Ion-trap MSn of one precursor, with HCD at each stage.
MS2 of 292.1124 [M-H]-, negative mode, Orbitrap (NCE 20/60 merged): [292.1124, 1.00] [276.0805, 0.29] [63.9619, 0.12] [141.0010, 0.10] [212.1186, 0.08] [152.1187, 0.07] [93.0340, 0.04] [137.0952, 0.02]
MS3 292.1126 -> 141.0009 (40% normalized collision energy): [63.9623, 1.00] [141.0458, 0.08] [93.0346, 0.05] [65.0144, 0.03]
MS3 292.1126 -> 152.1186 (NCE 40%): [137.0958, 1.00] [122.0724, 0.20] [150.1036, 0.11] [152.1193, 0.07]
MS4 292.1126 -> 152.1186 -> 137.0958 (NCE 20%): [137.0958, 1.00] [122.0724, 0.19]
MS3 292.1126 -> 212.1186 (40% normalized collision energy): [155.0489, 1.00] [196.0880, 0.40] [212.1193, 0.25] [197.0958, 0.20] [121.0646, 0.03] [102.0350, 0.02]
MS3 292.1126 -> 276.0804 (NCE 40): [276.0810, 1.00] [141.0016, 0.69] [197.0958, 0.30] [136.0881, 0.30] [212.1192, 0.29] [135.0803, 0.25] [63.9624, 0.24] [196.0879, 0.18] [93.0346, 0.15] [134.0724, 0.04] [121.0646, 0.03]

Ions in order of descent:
C14H18N3O2S- -(C8H13N3)-> C6H5O2S-
C14H18N3O2S- -(C6H4O2S)-> C8H14N3- -(CH3)-> C7H11N3-
C14H18N3O2S- -(CH4)-> C13H14N3O2S-
Formula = C14H19N3O2S
Smiles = c1(NS(=O)(=O)c2ccccc2)cc(C(C)(C)C)nn1C
